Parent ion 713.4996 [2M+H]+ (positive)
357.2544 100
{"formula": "C22H32N2O2", "fragments": "357.2544 C22H33N2O2+", "smiles": "O=C(NCCC1Cc2ccccc2C1)NC1CCC2(CCOCC2)CC1", "name": "3-[2-(2,3-dihydro-1H-inden-2-yl)ethyl]-1-{3-oxaspiro[5.5]undecan-9-yl}urea", "instrument": "Bruker timsTOF Pro 2", "collision_energy": "40 eV", "ccs": "285.2"}
